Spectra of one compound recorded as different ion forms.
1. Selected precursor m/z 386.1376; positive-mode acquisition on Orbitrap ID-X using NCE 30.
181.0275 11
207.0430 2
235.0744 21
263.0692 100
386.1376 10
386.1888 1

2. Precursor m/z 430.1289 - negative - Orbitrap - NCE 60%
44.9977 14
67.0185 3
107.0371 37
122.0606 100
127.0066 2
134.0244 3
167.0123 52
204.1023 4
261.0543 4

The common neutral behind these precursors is 385.1303 from 386.1376 as [M+H]+, 385.1307 from 430.1289 as [M+HCOO]-.
Q: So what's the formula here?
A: C19H20ClN5O2
Q: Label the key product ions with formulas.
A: from the [M+HCOO]- precursor, 261.0543 C12H10ClN4O-, 122.0606 C7H8NO-, 67.0185 C4H3O-
Q: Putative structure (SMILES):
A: n1nc2c(Cl)cccn2c1N1CCC(C(=O)Nc2cccc(OC)c2)CC1
Q: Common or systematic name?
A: 1-{8-CHLORO-[1,2,4]TRIAZOLO[4,3-A]PYRIDIN-3-YL}-N-(3-METHOXYPHENYL)PIPERIDINE-4-CARBOXAMIDE
